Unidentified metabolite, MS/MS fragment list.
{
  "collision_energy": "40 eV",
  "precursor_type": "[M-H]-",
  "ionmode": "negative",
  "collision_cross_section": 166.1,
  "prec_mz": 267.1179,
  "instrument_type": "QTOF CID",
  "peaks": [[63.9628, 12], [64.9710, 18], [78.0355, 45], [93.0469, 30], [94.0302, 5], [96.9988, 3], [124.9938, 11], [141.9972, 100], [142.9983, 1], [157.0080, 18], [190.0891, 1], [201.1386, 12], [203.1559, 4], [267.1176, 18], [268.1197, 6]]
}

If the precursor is [M-H]-, then M = 267.1179 + 1.0073 = 268.1252 Da.
18 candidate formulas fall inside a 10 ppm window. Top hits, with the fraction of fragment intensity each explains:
C11H14F2N6 +1.4 ppm, 17%
C10H21FN2O3S -1.9 ppm, 19%
C13H20N2O2S +2.3 ppm, 74%
C8H15F3N6O -2.9 ppm, 30%
C10H18F2N2O4 +6.4 ppm, 13%
With C13H20N2O2S, the peak at m/z 63.9628 becomes O2S-; with C8H15F3N6O it stays unassigned.
Chosen: C13H20N2O2S. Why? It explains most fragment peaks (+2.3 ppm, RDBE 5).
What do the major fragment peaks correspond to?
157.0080 C5H5N2O2S-, loss of C8H14
141.9972 C5H4NO2S-, loss of C8H15N
124.9938 C5H3NOS-, loss of C8H16NO
96.9988 C4H3NS-, loss of C9H16NO2
78.0355 C5H4N-, loss of C8H15NO2S
64.9710 HO2S-, loss of C13H18N2
63.9628 O2S-, loss of C13H19N2
Here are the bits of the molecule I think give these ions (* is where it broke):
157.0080 *NS(=O)(=O)c1cccnc1
141.9972 *S(=O)(=O)c1cccnc1
78.0355 *c1cccnc1
Match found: C13H20N2O2S / C(CCNS(=O)(=O)c1cccnc1)C1CCCC1
